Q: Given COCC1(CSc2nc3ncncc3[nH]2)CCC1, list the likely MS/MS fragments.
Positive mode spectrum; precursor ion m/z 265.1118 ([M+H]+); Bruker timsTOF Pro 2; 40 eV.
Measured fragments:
strong (> 30 %):
153.023 [C5H5N4S+]
medium (5–30 %):
81.070 [C6H9+] 126.013
weak (≤ 5 %):
79.055 [C6H7+] 95.048 [C6H7O+] 152.016 167.039 [C6H7N4S+]
